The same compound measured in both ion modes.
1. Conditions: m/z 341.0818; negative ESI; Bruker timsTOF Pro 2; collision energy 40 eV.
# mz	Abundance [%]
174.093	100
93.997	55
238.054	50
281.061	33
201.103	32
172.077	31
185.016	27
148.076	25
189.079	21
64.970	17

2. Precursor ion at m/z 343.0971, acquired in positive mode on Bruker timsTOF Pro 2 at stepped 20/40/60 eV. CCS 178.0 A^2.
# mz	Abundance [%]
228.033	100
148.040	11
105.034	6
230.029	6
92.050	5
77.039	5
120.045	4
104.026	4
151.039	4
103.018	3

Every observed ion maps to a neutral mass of 342.0891 from 341.0818 as [M-H]-; 342.0898 from 343.0971 as [M+H]+.
Formula	C14H18N2O6S
Fragments	from the [M-H]- precursor, 281.061 C12H13N2O4S-, 238.054 C11H12NO3S-, 174.093 C11H12NO-, 172.077 C11H10NO-, 93.997 CH4NO2S-
Name	2-{N-cyclopropyl-1-[4-methoxy-3-(methylsulfamoyl)phenyl]formamido}acetic acid
Smiles	CNS(=O)(=O)c1cc(C(=O)N(CC(=O)O)C2CC2)ccc1OC
